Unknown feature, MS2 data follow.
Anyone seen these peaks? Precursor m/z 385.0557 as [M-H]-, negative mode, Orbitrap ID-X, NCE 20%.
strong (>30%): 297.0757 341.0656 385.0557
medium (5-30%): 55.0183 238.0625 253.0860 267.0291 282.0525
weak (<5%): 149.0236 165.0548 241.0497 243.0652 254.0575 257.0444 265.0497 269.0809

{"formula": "C19H14O9", "smiles": "COc1cc(C)c2c(c1C=O)Oc1c(c(C)c(O)c3c1C(O)OC3=O)OC2=O", "name": "Stictic acid", "reported_from": "Lobaria pulmonaria, Stereocaulon alpinum, Ramalina siliquosa and 13 more"}
